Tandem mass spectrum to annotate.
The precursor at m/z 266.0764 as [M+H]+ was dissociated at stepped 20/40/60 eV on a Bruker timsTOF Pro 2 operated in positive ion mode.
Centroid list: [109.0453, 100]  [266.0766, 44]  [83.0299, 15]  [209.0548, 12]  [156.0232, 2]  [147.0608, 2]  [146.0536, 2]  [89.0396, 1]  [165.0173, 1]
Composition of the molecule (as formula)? C12H12FN3OS
Structure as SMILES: Cc1nnsc1C(=O)N(C)Cc1ccc(F)cc1
